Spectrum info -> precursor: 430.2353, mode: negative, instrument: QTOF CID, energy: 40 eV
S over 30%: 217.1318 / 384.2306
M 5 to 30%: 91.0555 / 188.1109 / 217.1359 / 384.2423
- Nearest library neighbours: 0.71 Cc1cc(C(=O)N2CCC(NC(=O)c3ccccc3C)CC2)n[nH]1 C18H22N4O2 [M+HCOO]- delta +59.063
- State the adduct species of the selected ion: [M+HCOO]-
- Anyone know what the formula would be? C22H31N3O3
- Peak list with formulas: 384.2306 C22H30N3O3-; 217.1359 C13H17N2O-; 91.0555 C7H7-
- Losses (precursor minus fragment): CH2O2 (formic acid from the adduct) to 384.2306
- Suggested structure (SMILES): Cc1ccccc1C(=O)NC1CCN(C(=O)C(C(C)C)N2CCCC2=O)CC1
